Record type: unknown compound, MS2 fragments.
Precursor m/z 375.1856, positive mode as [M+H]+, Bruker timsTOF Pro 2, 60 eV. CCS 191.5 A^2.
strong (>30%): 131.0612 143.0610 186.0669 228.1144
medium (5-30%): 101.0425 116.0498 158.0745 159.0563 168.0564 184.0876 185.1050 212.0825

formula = C19H26N4O2S
smiles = c1ccccc1-n1ncc(NC(=O)N2CCS(=O)CC(C)C2)c1C(C)C
